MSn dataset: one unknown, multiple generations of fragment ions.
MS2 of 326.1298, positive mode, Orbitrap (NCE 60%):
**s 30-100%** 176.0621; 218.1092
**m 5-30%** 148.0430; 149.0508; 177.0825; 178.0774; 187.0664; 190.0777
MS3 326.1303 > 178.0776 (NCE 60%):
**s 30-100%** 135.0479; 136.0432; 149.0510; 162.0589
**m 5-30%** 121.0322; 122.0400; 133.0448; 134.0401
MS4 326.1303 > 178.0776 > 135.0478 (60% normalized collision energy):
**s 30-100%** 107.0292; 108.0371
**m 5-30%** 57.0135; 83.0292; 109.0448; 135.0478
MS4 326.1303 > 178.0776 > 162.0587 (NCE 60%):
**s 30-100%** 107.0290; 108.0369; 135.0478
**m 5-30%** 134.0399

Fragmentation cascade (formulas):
C18H17FN3O2+ -(C9H8O2)-> C9H9FN3+ -(CH3N2)-> C8H6FN+
C18H17FN3O2+ -(C9H8O2)-> C9H9FN3+ -(H2N)-> C9H7FN2+
Q: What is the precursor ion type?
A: [M+H]+
Q: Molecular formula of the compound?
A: C18H16FN3O2
Q: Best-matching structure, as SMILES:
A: CN(CC1COc2ccccc2O1)c1ncnc2ccc(F)cc12
